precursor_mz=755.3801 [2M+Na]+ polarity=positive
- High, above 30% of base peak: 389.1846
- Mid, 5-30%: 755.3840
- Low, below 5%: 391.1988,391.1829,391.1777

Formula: C22H26N2O3
Rdbe: 11
Instrument: Bruker timsTOF Pro 2
Collision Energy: 20 eV
Ccs: 285.4
